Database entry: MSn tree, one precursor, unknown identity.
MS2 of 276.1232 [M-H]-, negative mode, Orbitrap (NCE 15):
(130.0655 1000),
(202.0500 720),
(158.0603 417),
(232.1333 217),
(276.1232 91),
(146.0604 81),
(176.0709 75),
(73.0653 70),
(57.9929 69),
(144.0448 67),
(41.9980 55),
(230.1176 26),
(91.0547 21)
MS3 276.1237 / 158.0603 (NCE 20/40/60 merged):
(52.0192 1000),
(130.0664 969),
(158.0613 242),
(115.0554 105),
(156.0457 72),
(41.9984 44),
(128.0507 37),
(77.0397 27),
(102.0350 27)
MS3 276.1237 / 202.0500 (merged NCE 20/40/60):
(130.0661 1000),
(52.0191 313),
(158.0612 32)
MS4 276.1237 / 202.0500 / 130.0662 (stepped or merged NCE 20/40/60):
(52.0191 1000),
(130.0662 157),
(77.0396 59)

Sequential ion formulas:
C15H18NO4-, minus C5H10O3 gives C10H8NO-
C15H18NO4-, minus C4H10O gives C11H8NO3-, minus C2O3 gives C9H8N-
1. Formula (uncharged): C15H19NO4
2. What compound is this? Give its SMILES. c1ccc2c(c1)C(NC(=O)OC(C)(C)C)(C(=O)O)CC2
